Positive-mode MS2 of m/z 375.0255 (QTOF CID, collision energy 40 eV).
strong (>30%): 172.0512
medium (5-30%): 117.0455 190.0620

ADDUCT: [M+H]+
NEUTRAL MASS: 374.0179
FORMULA: C16H12BrFN4O
PRECURSOR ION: C16H13BrFN4O+
FRAGMENTS: 172.0512 C9H6N3O+
GROUPS: amide; benzene ring; aryl fluoride; aryl bromide
SMILES: CN(C(=O)c1ncn(-c2ccccc2)n1)c1ccc(Br)cc1F
